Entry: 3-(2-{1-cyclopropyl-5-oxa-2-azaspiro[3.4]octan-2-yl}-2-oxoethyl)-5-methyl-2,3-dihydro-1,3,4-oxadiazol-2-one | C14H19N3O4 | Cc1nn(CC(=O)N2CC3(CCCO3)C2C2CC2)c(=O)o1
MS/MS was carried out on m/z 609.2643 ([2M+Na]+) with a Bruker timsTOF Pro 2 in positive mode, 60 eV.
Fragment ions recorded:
192.0386 <100> C6H7N3NaO3+
316.1277 <96> C14H19N3NaO4+
272.1377 <40> C13H19N3NaO2+
148.0489 <6> C5H7N3NaO+
107.0219 <4> C3H4N2NaO+
Ion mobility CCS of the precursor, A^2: 247.2
